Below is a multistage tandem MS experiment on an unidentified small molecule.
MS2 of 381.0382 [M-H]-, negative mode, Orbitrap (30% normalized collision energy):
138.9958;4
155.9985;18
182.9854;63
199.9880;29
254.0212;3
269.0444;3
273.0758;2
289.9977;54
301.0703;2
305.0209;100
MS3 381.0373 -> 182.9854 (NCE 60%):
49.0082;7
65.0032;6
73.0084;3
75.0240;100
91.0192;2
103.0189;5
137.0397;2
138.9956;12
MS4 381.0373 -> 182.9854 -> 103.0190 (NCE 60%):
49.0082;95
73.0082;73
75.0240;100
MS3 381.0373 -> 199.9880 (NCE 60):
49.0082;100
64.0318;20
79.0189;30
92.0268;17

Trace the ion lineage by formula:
C17H14ClO8- -(C9H10O5)-> C8H4ClO3- -(CHClO2)-> C7H3O-
C17H14ClO8- -(C9H9O4)-> C8H5ClO4-
Question: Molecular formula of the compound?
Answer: C17H15ClO8
Question: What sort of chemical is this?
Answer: Benzenoids > Benzene and substituted derivatives > Diphenylethers
Question: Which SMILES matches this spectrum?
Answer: COc1cc(O)cc(C(=O)OC)c1Oc1c(Cl)c(C)cc(O)c1C(=O)O
Question: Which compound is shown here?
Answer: 3-chloro-6-hydroxy-2-(4-hydroxy-2-methoxy-6-methoxycarbonylphenoxy)-4-methylbenzoic acid
